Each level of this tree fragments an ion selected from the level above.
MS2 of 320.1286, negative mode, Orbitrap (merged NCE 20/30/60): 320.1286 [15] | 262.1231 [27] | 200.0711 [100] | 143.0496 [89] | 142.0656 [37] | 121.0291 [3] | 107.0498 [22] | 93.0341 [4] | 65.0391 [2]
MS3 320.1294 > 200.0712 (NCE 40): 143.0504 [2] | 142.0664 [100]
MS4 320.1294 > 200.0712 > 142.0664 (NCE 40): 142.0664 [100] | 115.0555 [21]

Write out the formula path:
C20H18NO3- -(C8H8O)-> C12H10NO2- -(C2H2O2)-> C10H8N-
adduct	[M-H]-
formula	C20H19NO3
smiles	O=C(COc1ccc2ccccc2c1)NCCc1cccc(O)c1
